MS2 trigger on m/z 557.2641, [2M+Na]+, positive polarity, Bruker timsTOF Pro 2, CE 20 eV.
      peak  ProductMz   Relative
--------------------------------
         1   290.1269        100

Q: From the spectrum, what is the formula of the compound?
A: C16H17N3O
Q: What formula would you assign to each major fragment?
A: 290.1269 C16H17N3NaO+
